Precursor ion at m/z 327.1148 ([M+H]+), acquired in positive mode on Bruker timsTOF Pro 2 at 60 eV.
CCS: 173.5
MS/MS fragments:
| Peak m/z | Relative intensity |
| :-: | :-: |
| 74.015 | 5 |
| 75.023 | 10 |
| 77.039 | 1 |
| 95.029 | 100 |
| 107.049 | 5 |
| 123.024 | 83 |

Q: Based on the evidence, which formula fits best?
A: C18H15FN2O3
Q: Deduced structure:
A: O=C1CC(Cc2ccc(NC(=O)c3cccc(F)c3)cc2)C(=O)N1
